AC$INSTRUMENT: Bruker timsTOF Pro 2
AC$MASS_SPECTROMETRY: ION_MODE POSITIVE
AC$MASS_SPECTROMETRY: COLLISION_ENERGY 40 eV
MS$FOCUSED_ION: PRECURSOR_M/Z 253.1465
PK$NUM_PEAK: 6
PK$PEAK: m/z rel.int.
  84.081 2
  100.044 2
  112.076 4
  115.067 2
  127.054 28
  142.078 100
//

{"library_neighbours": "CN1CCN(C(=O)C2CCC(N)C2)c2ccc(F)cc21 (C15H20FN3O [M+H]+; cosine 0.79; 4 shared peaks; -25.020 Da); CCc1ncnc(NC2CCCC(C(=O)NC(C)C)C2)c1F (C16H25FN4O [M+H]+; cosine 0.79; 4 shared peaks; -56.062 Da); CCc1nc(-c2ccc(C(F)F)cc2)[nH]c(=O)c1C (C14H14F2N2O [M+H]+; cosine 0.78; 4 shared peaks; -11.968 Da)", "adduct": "[M+H]+", "neutral_mass": "252.1386", "formula": "C12H17FN4O", "fragments": "142.078 C6H9FN3+; 112.076 C6H10NO+", "diagnostic_ions": "84.081 = tetrahydropyridinium (piperidine type)", "groups": "lactam, pyrimidine, aryl fluoride", "smiles": "C1CC(=O)NC(C)C1Nc1ncnc(CC)c1F"}
